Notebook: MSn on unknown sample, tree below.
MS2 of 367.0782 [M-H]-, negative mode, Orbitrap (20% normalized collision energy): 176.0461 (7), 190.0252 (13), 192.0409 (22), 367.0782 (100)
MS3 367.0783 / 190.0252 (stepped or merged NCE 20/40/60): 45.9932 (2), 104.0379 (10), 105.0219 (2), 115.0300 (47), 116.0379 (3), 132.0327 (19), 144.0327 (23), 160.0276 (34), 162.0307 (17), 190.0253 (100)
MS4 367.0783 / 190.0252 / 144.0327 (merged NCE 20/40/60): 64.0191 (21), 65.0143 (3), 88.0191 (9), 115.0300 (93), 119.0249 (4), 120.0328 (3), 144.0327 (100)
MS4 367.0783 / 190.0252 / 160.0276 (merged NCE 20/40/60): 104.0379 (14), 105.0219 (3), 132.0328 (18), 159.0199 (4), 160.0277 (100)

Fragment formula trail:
C16H11N6O5-, minus C8H7N3O2 gives C8H4N3O3-, minus NO2 gives C8H4N2O-
C16H11N6O5-, minus C8H7N3O2 gives C8H4N3O3-, minus NO gives C8H4N2O2-
FORMULA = C16H12N6O5
CLASS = Benzimidazoles
SMILES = O=[N+]([O-])c1ccc2nc(COCc3nc4ccc([N+](=O)[O-])cc4[nH]3)[nH]c2c1
